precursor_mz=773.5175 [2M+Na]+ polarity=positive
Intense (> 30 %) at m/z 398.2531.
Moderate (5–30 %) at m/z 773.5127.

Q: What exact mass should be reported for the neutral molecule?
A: 375.2634
Q: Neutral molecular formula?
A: C20H33N5O2
Q: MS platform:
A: Bruker timsTOF Pro 2
Q: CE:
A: 20/40/60 eV combined
Q: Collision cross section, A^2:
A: 288.1
